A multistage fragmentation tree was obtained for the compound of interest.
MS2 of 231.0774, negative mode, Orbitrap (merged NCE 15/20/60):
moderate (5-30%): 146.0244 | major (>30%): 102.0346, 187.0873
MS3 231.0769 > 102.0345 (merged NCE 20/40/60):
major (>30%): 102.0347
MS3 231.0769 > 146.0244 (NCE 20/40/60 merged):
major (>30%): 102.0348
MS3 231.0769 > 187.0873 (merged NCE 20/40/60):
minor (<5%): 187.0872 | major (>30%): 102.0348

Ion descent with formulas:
C12H11N2O3- -(CO2)-> C11H11N2O-
- Precursor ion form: [M-H]-
- Assigned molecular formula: C12H12N2O3
- SMILES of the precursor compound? CC(C)n1nc(C(=O)O)c2ccccc2c1=O
